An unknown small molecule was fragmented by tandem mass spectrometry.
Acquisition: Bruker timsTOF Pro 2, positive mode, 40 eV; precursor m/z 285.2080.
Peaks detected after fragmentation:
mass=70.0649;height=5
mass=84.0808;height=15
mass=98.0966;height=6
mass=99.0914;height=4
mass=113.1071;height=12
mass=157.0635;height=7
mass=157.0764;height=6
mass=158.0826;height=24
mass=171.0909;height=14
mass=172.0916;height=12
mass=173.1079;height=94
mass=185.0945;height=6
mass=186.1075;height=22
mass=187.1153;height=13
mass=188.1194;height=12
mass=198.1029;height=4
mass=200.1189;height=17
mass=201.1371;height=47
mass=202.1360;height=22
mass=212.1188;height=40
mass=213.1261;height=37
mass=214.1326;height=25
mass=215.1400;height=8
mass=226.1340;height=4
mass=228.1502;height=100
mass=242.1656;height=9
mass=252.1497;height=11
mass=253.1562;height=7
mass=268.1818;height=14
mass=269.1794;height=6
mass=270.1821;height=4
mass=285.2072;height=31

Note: [M+H]+ assumed; M = 285.2080 - 1.0073 = 284.2007 Da.
Against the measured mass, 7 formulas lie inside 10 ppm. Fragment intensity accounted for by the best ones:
C14H25FN4O -1.8 ppm, 19%
C17H24N4 +2.2 ppm, 89%
C7H22F2N10 +3.6 ppm, 83%
C16H29ClN2 -4.2 ppm, 53%
C14H28N4S -9.7 ppm, 22%
In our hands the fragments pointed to C17H24N4: +2.2 ppm, RDBE 8.
My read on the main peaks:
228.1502 C14H18N3+, loss of C3H7N
214.1326 C13H16N3+, loss of C4H9N
213.1261 C13H15N3+, loss of C4H10N
212.1188 C13H14N3+, loss of C4H11N
173.1079 C11H13N2+, loss of C6H12N2
For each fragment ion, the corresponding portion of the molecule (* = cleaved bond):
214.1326 *CN(C*)c1ncnc2ccc(C(C)C)cc12
213.1261 *CN(C*)c1ncnc2ccc(C(C)C)cc12
212.1188 *CN(C*)c1ncnc2ccc(C(C)C)cc12
173.1079 *c1ncnc2ccc(C(C)C)cc12
Compound: 4-[(3R,5S)-3,5-dimethylpiperazin-1-yl]-6-(propan-2-yl)quinazoline. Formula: C17H24N4. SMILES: CC1CN(c2ncnc3ccc(C(C)C)cc23)CC(C)N1.
